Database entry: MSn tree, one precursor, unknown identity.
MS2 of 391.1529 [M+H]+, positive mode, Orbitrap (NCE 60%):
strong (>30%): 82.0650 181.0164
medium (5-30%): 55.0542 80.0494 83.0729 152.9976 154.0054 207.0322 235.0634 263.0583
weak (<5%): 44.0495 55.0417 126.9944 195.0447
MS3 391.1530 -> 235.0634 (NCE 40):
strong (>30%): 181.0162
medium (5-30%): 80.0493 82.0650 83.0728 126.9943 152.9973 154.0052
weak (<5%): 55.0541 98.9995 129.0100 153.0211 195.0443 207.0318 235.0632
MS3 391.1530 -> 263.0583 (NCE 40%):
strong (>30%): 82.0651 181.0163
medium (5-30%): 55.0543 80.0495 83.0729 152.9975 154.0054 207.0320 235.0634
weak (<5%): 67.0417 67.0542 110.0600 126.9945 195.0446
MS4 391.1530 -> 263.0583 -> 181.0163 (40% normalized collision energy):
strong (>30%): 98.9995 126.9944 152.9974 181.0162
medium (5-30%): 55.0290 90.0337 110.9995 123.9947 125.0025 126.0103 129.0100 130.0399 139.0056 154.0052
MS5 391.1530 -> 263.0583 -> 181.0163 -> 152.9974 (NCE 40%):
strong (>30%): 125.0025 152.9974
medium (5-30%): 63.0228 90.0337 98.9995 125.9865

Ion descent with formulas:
C19H24ClN4O3+ -(C7H12N2O2)-> C12H12ClN2O+
C19H24ClN4O3+ -(C6H12N2O)-> C13H12ClN2O2+ -(C5H6O)-> C8H6ClN2O+ -(CH2N)-> C7H4ClNO+
formula	C19H23ClN4O3
smiles	CN(CC(=O)NC1CC1)C(=O)C1CCN(c2noc3ccc(Cl)cc23)CC1
